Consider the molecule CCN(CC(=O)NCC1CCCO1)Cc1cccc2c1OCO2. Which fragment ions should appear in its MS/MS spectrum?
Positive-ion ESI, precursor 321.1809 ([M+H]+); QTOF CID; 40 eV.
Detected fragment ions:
dominant (> 30 %) | 135.045 [C8H7O2+]
intermediate (5–30 %) | 77.039 [C6H5+]; 79.055 [C6H7+]
minor (≤ 5 %) | 105.034 [C7H5O+]
CCS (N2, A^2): 176.0
